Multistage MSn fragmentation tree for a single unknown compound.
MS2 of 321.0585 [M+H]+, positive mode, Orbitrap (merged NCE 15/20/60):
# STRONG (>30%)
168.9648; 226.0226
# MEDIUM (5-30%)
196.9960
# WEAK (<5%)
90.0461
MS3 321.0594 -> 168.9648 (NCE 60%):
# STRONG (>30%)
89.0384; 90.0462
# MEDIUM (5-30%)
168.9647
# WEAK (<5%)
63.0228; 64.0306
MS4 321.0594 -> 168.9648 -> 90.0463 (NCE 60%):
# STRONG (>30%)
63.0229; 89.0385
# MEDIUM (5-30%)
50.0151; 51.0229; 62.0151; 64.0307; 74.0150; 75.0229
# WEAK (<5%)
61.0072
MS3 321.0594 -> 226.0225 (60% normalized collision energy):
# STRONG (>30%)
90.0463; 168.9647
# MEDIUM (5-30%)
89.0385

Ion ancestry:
C15H18BrN2O+ -(C8H12N2O)-> C7H6Br+ -(Br)-> C7H6+
C15H18BrN2O+ -(C5H5NO)-> C10H13BrN+
1. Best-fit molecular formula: C15H17BrN2O
2. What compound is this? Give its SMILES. CC(CNCc1ccc(Br)cc1)Oc1ccccn1
